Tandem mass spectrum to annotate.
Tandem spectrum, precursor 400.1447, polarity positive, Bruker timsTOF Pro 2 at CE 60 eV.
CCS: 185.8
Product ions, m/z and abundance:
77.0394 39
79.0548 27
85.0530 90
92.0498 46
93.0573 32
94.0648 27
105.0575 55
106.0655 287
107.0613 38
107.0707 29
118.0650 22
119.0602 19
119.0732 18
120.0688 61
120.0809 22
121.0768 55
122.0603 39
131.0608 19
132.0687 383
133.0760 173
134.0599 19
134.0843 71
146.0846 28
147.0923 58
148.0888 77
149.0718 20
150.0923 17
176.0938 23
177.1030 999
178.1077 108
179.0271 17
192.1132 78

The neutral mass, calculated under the [M+H]+ assumption, is 400.1447 - 1.0073 = 399.1374 Da.
131 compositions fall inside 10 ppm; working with C19H21N5O3S (+2.3 ppm; RDBE 12).
Main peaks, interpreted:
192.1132 C10H14N3O+, loss of C9H8N2O2S
177.1030 C10H13N2O+, loss of C9H9N3O2S
134.0843 C8H10N2+, loss of C11H12N3O3S
133.0760 C8H9N2+, loss of C11H13N3O3S
132.0687 C8H8N2+, loss of C11H14N3O3S
This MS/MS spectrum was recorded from C1COCCN1c1ccc(CNC(=O)CCc2nc(-c3ccsc3)no2)cn1, which has the formula C19H21N5O3S.
